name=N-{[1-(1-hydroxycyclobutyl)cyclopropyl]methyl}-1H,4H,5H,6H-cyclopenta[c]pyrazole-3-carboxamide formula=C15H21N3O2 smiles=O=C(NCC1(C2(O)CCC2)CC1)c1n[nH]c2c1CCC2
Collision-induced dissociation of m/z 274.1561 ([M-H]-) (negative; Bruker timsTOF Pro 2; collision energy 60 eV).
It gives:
-----
67.019;3,
83.050;14,
105.046;98,
107.062;100,
109.065;2,
144.046;3,
150.064;3
-----
